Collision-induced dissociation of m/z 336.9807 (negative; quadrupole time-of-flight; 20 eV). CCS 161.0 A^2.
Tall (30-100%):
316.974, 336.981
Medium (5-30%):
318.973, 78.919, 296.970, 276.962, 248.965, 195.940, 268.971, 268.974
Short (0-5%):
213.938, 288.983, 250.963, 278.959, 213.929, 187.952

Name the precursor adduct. [M-H]-
Losses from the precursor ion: FH (hydrogen fluoride) to 316.974
Elemental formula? C11H10BrF3N2O2
Structural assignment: CN(CC(F)F)C(=O)C(=O)Nc1cc(Br)ccc1F
